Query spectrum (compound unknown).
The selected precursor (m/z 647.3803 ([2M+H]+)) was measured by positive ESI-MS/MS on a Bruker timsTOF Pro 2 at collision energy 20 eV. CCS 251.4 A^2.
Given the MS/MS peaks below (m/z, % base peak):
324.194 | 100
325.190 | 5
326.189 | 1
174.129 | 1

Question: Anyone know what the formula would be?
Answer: C17H21N7
Question: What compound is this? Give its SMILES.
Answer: CN1CCCC(CNc2ccc3nnnn3n2)C1c1ccccc1
